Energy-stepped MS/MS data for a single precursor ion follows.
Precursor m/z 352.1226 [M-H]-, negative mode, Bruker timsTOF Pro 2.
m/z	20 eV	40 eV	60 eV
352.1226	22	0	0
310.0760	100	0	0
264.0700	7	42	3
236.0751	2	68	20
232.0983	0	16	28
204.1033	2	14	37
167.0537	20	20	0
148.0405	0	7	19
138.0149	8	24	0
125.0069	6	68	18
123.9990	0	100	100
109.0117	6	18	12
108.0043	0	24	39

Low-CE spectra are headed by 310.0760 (C14H16NO5S-); high-CE spectra are headed by 123.9990 (C6H4OS-).
- Peak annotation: 310.0760 C14H16NO5S-, 264.0700 C13H14NO3S-, 236.0751 C12H14NO2S-, 232.0983 C13H14NO3-, 204.1033 C12H14NO2-, 167.0537 C9H11OS-, 148.0405 C8H6NO2-, 125.0069 C6H5OS-
- Best-fit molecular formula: C17H23NO5S
- Give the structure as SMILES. CC(C)S(=O)c1ccc(C(=O)N(CC(=O)O)C2CCOCC2)cc1
